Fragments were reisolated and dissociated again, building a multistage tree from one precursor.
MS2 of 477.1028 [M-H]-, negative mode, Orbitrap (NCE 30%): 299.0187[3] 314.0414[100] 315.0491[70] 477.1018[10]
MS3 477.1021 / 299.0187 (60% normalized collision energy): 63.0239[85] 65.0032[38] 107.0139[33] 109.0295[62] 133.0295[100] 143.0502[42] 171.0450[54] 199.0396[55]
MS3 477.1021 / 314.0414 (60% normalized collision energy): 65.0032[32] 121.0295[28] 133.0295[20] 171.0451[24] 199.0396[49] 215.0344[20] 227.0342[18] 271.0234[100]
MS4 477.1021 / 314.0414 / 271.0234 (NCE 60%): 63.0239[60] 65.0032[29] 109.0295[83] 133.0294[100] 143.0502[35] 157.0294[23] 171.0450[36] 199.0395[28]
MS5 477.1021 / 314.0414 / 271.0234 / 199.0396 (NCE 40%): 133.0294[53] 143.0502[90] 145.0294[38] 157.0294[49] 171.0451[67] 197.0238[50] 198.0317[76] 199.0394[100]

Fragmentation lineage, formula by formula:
C22H21O12-, minus C7H14O5 gives C15H7O7-
C22H21O12-, minus C6H11O5 gives C16H10O7-, minus C2H3O gives C14H7O6-
MolecularFormula: C22H22O12. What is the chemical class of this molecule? Flavonoid glycosides. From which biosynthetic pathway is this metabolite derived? Shikimates and Phenylpropanoids / Flavonoids / Flavonols. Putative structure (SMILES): COc1cc(O)c2c(=O)c(OC3OC(CO)C(O)C(O)C3O)c(-c3ccc(O)c(O)c3)oc2c1. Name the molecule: Rhamnetin 3-O-. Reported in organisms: Oxytropis strobilacea, Oxytropis racemosa.
